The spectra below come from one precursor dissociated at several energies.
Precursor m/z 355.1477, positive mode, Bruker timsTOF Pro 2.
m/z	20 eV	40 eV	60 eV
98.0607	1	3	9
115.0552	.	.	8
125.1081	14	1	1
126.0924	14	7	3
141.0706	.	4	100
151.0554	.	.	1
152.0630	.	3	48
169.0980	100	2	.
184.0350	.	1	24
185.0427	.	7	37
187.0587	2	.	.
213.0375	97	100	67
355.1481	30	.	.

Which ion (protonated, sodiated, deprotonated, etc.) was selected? [M+H]+
Product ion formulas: 213.0375 C13H9OS+; 185.0427 C12H9S+; 184.0350 C12H8S+; 169.0980 C8H13N2O2+; 126.0924 C7H12NO+; 125.1081 C7H13N2+
What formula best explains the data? C20H22N2O2S
Exam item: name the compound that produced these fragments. N-[3-(2-oxopyrrolidin-1-yl)propyl]-4H,5H-naphtho[1,2-b]thiophene-2-carboxamide
Structure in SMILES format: C(=O)(NCCCN1CCCC1=O)c1cc2c(s1)-c1ccccc1CC2
